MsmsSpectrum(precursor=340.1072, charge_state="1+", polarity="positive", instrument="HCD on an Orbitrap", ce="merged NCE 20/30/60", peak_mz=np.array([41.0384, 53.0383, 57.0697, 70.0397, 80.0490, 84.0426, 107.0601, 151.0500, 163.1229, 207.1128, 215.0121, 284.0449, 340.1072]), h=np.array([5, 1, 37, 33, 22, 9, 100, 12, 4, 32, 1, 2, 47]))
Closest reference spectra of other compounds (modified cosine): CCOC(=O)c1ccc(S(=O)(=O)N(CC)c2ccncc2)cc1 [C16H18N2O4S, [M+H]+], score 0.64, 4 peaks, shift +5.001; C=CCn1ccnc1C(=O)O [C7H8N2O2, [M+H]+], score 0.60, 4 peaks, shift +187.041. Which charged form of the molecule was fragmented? [M+H]+. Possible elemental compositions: C16H14ClN7 (0.0 ppm), C13H17N5O4S (-0.6 ppm), C14H23Cl2NO4 (-1.4 ppm), C10H15F2N5O6 (+2.6 ppm), C15H18ClN3O4 (+4.0 ppm); 35 CHNOPSFCl formulas within 5 ppm. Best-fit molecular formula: C13H17N5O4S. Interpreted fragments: 84.0426 C2H4N4+, 70.0397 C2H4N3+, 57.0697 C4H9+, 41.0384 C3H5+. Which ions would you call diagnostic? 57.0697 = butyl cation. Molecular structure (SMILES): CCCCOC(=O)Nc1ccc(S(=O)(=O)Nn2cnnc2)cc1.
